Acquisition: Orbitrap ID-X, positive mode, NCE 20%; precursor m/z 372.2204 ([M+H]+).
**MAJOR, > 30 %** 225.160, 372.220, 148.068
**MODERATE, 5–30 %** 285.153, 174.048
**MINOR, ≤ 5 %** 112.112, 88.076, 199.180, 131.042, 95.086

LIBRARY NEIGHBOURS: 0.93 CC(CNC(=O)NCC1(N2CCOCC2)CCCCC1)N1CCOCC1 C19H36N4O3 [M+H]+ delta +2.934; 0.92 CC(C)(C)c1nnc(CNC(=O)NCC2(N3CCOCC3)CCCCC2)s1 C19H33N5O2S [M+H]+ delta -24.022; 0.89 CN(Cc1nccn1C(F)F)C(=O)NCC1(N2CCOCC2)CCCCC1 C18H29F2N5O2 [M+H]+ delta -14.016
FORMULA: C17H27F2N5O2
PRECURSOR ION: C17H28F2N5O2+
FRAGMENTS: 285.153 C13H19F2N4O+, 225.160 C12H21N2O2+, 174.048 C6H6F2N3O+, 148.068 C5H8F2N3+, 112.112 C7H14N+, 88.076 C4H10NO+
NEUTRAL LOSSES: C4H9NO (morpholine) to 285.153
RDBE: 6
SMILES: O=C(NCc1nccn1C(F)F)NCC1(N2CCOCC2)CCCCC1
